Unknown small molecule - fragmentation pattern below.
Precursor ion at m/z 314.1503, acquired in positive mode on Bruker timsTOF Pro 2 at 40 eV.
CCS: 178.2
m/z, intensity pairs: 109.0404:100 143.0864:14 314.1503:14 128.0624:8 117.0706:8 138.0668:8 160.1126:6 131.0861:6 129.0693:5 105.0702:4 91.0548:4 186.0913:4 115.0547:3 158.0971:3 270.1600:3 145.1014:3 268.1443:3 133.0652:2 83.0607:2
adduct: [M+H]+
precursor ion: C17H20N3O3+
fragments: 160.1126 C11H14N+, 143.0864 C11H11+, 138.0668 C6H8N3O+, 131.0861 C10H11+, 129.0693 C10H9+, 128.0624 C10H8+, 117.0706 C9H9+, 109.0404 C5H5N2O+
formula: C17H19N3O3
rdbe: 10
smiles: N1(C(=O)c2ccnn2C)CCC(C(=O)O)(c2ccccc2)CC1
